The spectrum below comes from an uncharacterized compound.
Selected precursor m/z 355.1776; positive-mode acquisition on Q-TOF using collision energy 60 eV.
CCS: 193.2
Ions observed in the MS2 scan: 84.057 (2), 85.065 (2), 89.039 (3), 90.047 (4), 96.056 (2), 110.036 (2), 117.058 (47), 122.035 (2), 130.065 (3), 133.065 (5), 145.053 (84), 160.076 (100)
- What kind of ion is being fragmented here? [M+H]+
- Determine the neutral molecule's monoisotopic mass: 354.1692
- The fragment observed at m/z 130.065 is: C9H8N+
- Formula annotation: C19H22N4O3
- Putative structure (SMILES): C1CCC(Cn2cc(NC(=O)Cc3c[nH]c4ccc(OC)cc34)cn2)O1
